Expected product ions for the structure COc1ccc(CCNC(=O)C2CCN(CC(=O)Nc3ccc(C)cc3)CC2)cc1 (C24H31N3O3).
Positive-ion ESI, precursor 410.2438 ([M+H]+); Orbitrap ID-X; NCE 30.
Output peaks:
+++ above 30% of base peak: 259.1444 [C15H19N2O2+]; 275.1759 [C16H23N2O2+]; 410.2440 [C24H32N3O3+]
++ 5-30%: 124.0757 [C7H10NO+]; 126.0913 [C7H12NO+]; 231.1495 [C14H19N2O+]
+ below 5%: 96.0808 [C6H10N+]; 135.0806 [C9H11O+]
